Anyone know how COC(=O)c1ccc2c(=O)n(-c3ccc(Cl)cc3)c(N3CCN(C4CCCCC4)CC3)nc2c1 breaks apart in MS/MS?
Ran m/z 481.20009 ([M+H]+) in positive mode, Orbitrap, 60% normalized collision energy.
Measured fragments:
Intense (above 30% of base peak) at m/z 356.07980 [C18H15ClN3O3+].
Moderate (5-30%) at m/z 55.05411 [C4H7+], 70.06495 [C4H8N+], 83.08536 [C6H11+], 313.03787 [C16H10ClN2O3+], 382.09540 [C20H17ClN3O3+].
Faint (below 5%) at m/z 85.07584 [C4H9N2+], 204.06564, 330.06418 [C16H13ClN3O3+].
